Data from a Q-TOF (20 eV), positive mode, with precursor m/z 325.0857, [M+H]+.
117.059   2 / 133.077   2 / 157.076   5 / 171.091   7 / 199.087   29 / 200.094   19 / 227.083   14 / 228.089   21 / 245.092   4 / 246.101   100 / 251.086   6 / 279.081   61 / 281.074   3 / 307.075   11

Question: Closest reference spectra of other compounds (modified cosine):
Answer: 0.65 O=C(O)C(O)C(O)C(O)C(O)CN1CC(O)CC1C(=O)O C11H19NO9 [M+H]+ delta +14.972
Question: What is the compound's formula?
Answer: C14H16N2O5S
Question: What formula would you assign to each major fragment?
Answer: 307.075 C14H15N2O4S+, 279.081 C13H15N2O3S+, 246.101 C13H14N2O3+, 227.083 C13H11N2O2+, 199.087 C12H11N2O+
Question: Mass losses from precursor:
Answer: H2O (water) to 307.075; CH2O2 (formic acid (or H2O + CO)) to 279.081
Question: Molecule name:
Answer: 2-[(1-methanesulfonyl-2,3-dihydro-1H-indol-4-yl)carbamoyl]cyclopropane-1-carboxylic acid
Question: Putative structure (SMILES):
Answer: CS(=O)(=O)N1CCc2c(NC(=O)C3CC3C(=O)O)cccc21
